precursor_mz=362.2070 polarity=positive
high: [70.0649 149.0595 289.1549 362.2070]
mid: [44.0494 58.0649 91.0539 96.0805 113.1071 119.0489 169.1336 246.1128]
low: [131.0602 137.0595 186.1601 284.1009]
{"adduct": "[M+H]+", "candidate_formulas": "C14H28ClN7O2 (+1.2 ppm), C19H27N3O4 (-1.2 ppm), C19H30ClF2NO (+3.7 ppm), C10H26F3N9S (+3.7 ppm), C14H30F3N3O2S (-3.8 ppm); 20 CHNOPSFCl formulas within 5 ppm", "formula": "C19H27N3O4", "fragments": "289.1549 C16H21N2O3+, 149.0595 C9H9O2+, 70.0649 C4H8N+", "smiles": "CC(C(=O)NC1CCN(CC(=O)N(C)C)CC1)c1ccc2c(c1)OCO2", "instrument": "Orbitrap ID-X", "collision_energy": "NCE 20/30/45/60 merged"}
